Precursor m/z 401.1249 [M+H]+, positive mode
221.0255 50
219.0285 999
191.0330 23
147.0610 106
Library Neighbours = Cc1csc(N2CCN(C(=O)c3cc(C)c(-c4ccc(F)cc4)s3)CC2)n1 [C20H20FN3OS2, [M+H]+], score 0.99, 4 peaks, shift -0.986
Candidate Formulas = C20H18F2N4OS (+1.7 ppm), C16H24ClF3N2O2S (-5.7 ppm), C16H29ClO5S2 (+7.8 ppm), C9H24Cl2F2N8OS (+9.3 ppm); 184 CHNOPSFCl formulas within 10 ppm
Formula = C20H18F2N4OS
Fragments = 219.0285 C12H8FOS+
Smiles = Cc1cc(C(=O)N2CCN(c3ncc(F)cn3)CC2)sc1-c1ccc(F)cc1
Instrument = Bruker timsTOF Pro 2
Collision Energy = 40 eV
Ccs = 198.5
